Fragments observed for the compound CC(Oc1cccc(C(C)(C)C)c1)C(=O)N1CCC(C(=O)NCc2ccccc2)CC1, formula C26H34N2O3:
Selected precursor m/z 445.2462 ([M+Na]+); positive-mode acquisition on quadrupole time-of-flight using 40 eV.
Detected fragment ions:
big peaks	184.074 [C10H11NNaO+] 239.117 [C15H15N2O+] 445.246 [C26H34N2NaO3+]
mid-size peaks	97.011 241.131 [C13H18N2NaO+] 295.141 [C16H20N2NaO2+]
small peaks	106.063 [C5H9NNa+] 162.090 [C10H12NO+]
Ion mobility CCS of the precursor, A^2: 201.7
